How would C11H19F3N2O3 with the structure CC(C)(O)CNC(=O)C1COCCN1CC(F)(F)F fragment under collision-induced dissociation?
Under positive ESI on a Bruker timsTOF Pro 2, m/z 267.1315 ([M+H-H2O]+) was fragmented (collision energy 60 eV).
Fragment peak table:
mz:
83.0112,83.0297,92.0311,100.0783,110.0209,112.0375,138.0549,140.0712,150.0545
height:
0.40,0.24,0.85,0.22,0.64,1.00,0.17,0.21,0.13
Ion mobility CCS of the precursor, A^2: 152.0
